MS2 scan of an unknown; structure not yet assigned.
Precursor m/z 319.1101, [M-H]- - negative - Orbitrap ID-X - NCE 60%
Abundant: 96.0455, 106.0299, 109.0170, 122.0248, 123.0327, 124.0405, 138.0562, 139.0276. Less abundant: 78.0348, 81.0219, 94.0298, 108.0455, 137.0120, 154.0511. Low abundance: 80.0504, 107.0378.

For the [M-H]- case the neutral comes to 319.1101 + 1.0073 = 320.1174 Da.
Taking C16H17FN2O4 from the 30 candidates at 5 ppm (+0.4 ppm error, RDBE 9).
Fragment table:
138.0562 C7H8NO2-, loss of C9H8FNO2
123.0327 C6H5NO2-, loss of C10H11FNO2
122.0248 C6H4NO2-, loss of C10H12FNO2
109.0170 C5H3NO2-, loss of C11H13FNO2
96.0455 C5H6NO-, loss of C11H10FNO3
Annotation: COc1cn(CC(=O)NCc2ccc(F)cc2)c(CO)cc1=O, C16H17FN2O4
